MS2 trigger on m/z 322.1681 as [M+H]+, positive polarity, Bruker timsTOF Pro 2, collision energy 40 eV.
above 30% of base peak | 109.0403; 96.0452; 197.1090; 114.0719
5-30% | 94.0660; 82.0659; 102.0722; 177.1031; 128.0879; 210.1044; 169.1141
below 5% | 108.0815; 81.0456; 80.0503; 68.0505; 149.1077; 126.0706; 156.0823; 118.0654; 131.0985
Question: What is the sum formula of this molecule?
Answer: C15H20FN5O2
Question: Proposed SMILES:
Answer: Cc1cc(CN2CC(F)CC2CNC(=O)c2c[nH]c(C)n2)on1
